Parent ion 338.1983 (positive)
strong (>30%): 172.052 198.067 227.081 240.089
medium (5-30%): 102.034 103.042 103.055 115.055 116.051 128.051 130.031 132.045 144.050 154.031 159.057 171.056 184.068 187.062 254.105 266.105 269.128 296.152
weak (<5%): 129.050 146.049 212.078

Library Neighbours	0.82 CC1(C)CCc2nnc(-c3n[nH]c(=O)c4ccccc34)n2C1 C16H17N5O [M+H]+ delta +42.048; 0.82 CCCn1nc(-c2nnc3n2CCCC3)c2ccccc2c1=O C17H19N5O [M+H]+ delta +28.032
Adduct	[M+H]+
Formula	C19H23N5O
Fragments	296.152 C16H18N5O+, 266.105 C14H12N5O+, 254.105 C13H12N5O+, 240.089 C12H10N5O+, 227.081 C11H9N5O+, 171.056 C10H7N2O+, 154.031 C10H4NO+, 130.031 C8H4NO+
Rdbe	11
Smiles	c12nnc(-c3nn(CCC)c(=O)c4ccccc34)n1CC(C)(C)CC2
Instrument	Bruker timsTOF Pro 2
Collision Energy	60 eV
Ccs	184.0
